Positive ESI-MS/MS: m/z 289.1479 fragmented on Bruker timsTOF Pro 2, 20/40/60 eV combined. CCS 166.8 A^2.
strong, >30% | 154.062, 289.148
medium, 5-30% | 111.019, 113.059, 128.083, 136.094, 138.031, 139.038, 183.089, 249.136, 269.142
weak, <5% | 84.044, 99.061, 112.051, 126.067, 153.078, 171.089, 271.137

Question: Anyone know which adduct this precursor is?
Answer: [M+H]+
Question: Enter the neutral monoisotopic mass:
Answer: 288.1398
Question: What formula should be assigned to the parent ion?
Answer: C12H19F2N4O2+
Question: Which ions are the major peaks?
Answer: 269.142 C12H18FN4O2+; 249.136 C12H17N4O2+; 183.089 C7H11N4O2+; 154.062 C6H8N3O2+; 139.038 C5H5N3O2+; 138.031 C5H4N3O2+; 136.094 C6H12F2N+; 128.083 C5H10N3O+
Question: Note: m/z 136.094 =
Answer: C6H12F2N+
Question: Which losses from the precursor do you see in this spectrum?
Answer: FH (hydrogen fluoride) to 269.142
Question: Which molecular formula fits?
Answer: C12H18F2N4O2
Question: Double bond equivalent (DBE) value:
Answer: 5
Question: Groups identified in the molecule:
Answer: methoxy; urea; pyrazole
Question: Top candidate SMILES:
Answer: COc1cc(NC(=O)NCC2CCCC2(F)F)nn1C
Question: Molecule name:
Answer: 1-[(2,2-difluorocyclopentyl)methyl]-3-(5-methoxy-1-methyl-1H-pyrazol-3-yl)urea
